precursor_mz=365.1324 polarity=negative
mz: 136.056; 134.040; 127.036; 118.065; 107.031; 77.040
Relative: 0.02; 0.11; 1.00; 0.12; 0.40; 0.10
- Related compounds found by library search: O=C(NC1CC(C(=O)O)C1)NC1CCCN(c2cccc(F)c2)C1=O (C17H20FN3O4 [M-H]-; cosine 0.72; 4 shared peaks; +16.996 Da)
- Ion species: [M+HCOO]-
- Which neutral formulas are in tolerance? C12H21F5N2S (-1.1 ppm), C17H18F2N2O2 (+1.8 ppm), C16H23ClF2O2 (-4.0 ppm), C19H25ClS (-7.3 ppm); 44 CHNOPSFCl formulas within 10 ppm
- Give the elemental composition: C17H18F2N2O2
- Can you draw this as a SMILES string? O=C(NCCc1cc(F)ccc1F)NC(CO)c1ccccc1
- Instrument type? Bruker timsTOF Pro 2
- CE: 60 eV
- Collision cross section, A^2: 185.1
